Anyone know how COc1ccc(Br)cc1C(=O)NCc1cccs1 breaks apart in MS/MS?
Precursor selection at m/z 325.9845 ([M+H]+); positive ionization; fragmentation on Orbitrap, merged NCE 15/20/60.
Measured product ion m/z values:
53.0385 2; 78.0462 3 <C6H6+>; 97.0104 71 <C5H5S+>; 169.9360 4 <C6H3BrO+>; 172.9595 3 <C6H6BrO+>; 212.9545 100 <C8H6BrO2+>; 241.9810 21 <C9H9BrNO2+>; 325.9844 6 <C13H13BrNO2S+>
